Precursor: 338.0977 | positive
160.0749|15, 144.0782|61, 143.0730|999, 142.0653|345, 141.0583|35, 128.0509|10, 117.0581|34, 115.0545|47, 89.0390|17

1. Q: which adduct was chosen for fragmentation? [M+H]+
2. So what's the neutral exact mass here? 337.0896
3. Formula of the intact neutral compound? C15H16FN3O3S
4. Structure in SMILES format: Cc1ccc(S(=O)(=O)N2CC(F)CC2C(N)=O)c2cccnc12
5. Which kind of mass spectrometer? Bruker timsTOF Pro 2
6. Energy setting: 60 eV
7. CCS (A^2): 171.2
